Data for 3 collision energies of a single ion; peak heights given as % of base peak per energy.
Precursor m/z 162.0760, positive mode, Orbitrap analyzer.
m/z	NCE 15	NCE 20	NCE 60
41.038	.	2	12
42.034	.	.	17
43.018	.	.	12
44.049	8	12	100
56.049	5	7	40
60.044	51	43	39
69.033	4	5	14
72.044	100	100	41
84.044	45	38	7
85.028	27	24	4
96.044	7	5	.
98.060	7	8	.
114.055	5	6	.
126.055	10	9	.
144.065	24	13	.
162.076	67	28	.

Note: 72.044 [C3H6NO+] is the top peak at low CE, replaced by 44.049 [C2H6N+] once the energy is high.
Q: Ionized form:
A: [M+H-H2O]+
Q: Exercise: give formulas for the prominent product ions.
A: 144.065 C6H10NO3+; 126.055 C6H8NO2+; 85.028 C4H5O2+; 84.044 C4H6NO+; 72.044 C3H6NO+; 69.033 C4H5O+; 60.044 C2H6NO+; 56.049 C3H6N+
Q: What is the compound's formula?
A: C6H13NO5
Q: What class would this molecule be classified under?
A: Organic oxygen compounds / Organooxygen compounds
Q: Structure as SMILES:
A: NC(C(O)C=O)C(O)C(O)CO
Q: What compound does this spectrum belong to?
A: Kanosamine
